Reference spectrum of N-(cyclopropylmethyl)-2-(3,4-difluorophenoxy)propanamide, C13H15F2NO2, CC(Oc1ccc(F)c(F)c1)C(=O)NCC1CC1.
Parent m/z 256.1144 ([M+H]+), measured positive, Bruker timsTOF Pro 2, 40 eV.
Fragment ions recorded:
ions = [(112.0763, 100), (127.1001, 100), (127.0361, 98), (157.0468, 93), (129.0518, 84), (109.0456, 81), (98.0610, 73), (126.0929, 57), (113.0208, 49), (72.0812, 39), (137.0405, 21), (84.0450, 15)]
Collision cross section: 157.3
